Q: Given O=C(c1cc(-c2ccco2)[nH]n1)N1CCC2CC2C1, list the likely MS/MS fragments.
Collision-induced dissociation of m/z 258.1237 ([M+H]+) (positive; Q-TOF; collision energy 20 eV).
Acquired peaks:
* 161.035(100) C8H5N2O2+
* 190.062(31) C9H8N3O2+
* 258.125(21) C14H16N3O2+
* 178.062(14) C8H8N3O2+
* 81.071(6) C6H9+
* 179.046(2)
Ion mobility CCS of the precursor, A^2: 158.0
